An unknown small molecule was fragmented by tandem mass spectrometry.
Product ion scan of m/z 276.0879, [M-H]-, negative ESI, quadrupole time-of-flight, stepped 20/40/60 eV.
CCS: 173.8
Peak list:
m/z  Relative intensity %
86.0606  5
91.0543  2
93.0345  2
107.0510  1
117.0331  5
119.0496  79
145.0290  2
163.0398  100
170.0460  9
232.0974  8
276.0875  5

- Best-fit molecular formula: C14H15NO5
- Give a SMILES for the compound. O=C(O)C1COCCN1C(=O)C1Cc2ccccc2O1
- Give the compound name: 4-(2,3-dihydro-1-benzofuran-2-carbonyl)morpholine-3-carboxylic acid
